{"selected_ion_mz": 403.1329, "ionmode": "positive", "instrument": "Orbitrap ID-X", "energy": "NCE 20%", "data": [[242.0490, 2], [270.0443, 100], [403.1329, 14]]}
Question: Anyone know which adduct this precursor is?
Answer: [M+H]+
Question: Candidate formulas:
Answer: C20H28ClFOS2 (+0.5 ppm), C26H20F2S (+0.6 ppm), C13H25ClF5N2O2P (-1.5 ppm), C21H18N6OS (-1.6 ppm), C23H18F4O2 (+3.3 ppm); 84 CHNOPSFCl formulas within 5 ppm
Question: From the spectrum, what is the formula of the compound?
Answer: C21H18N6OS
Question: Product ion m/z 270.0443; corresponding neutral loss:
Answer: C9H11N
Question: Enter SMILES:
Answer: O=C(CSc1nnc2ccc(-c3cccnc3)nn12)N1CCCc2ccccc21
